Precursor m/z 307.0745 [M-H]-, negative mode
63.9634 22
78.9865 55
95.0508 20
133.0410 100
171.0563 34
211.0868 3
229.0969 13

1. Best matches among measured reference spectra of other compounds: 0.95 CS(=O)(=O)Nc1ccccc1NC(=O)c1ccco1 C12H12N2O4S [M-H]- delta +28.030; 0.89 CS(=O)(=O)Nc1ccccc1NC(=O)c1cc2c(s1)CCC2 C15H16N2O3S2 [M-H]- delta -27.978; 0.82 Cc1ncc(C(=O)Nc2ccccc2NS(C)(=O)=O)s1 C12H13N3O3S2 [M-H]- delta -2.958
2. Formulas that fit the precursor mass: C11H18Cl2N4O2 (+3.6 ppm), C14H16N2O4S (-4.2 ppm), C7H16ClF3N6S (+6.5 ppm), C11H17FN2O5S (-7.9 ppm); 63 CHNOPSFCl formulas within 10 ppm
3. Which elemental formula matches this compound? C14H16N2O4S
4. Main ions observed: 229.0969 C13H13N2O2-, 171.0563 C10H7N2O-, 133.0410 C7H5N2O-, 95.0508 C6H7O-, 78.9865 CH3O2S-, 63.9634 O2S-
5. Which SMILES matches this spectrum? CCc1ccc(C(=O)Nc2ccccc2NS(C)(=O)=O)o1
6. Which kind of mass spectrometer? Bruker timsTOF Pro 2
7. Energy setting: 40 eV
8. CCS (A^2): 171.7
